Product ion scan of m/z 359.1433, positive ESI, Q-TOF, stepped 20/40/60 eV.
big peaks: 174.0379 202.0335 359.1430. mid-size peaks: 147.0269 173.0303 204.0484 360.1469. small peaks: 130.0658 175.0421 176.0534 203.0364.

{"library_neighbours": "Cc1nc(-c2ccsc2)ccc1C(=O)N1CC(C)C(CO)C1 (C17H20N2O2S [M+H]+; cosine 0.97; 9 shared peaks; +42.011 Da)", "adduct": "[M+H]+", "neutral_mass": "358.1351", "formula": "C19H22N2O3S", "fragments": "204.0484 C11H10NOS+; 202.0335 C11H8NOS+; 174.0379 C10H8NS+", "smiles": "c1(C)nc(-c2ccsc2)ccc1C(=O)N1CCCC(CCC(=O)O)C1"}
